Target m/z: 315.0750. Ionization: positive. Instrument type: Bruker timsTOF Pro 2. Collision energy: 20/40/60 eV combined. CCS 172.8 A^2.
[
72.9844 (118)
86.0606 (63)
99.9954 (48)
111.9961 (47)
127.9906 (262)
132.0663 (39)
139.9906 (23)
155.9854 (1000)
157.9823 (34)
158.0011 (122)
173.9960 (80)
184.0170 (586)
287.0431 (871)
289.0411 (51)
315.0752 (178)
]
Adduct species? [M+H]+. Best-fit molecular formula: C13H15ClN2O5. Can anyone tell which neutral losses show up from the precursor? C2H4 (ethylene) to 287.0431. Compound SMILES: CCOc1ncc(C(=O)N2CCOCC2C(=O)O)cc1Cl. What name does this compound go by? 4-(5-chloro-6-ethoxypyridine-3-carbonyl)morpholine-3-carboxylic acid.
